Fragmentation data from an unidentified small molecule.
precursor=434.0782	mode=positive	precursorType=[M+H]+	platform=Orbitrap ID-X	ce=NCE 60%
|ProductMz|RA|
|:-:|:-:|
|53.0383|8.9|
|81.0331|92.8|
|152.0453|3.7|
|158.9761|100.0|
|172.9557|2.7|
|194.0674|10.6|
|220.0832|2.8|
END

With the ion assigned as [M+H]+, the free molecule has mass 434.0782 - 1.0073 = 433.0709.
Within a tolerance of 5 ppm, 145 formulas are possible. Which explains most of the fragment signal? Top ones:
C19H17Cl2N5O3 +0.2 ppm, 100%
C13H14F2N7O6P -0.5 ppm, 100%
C18H17ClN5O4P +0.6 ppm, 100%
C14H14ClF2N7O5 -0.9 ppm, 100%
C10H12F5N9O3S +1.2 ppm, 100%
Tie-break: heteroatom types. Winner C19H17Cl2N5O3 (+0.2 ppm, RDBE 13); runner-up C13H14F2N7O6P needs more element kinds.
Fragment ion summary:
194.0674 C7H8N5O2+, loss of C12H10Cl2O
158.9761 C7H5Cl2+, loss of C12H13N5O3
81.0331 C5H5O+, loss of C14H13Cl2N5O2
53.0383 C4H5+, loss of C15H13Cl2N5O3
Substructure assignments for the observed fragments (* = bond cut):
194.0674 *Nc1nc2c(c(=O)n(C)c(=O)n2C)n1*
158.9761 *Cc1ccc(Cl)cc1Cl
81.0331 *Cc1ccco1
Assigned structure Cn1c(=O)c2c(nc(NCc3ccco3)n2Cc2ccc(Cl)cc2Cl)n(C)c1=O; molecular formula C19H17Cl2N5O3.
